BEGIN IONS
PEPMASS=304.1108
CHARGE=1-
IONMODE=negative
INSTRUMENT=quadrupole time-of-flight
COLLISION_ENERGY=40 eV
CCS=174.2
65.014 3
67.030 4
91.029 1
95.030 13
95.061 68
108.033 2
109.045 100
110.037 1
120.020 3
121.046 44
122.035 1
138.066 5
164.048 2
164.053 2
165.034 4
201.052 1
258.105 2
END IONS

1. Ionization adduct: [M-H]-
2. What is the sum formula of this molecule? C15H16FN3O3
3. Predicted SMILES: CCn1cc(C(=O)NC(Cc2ccc(F)cc2)C(=O)O)cn1
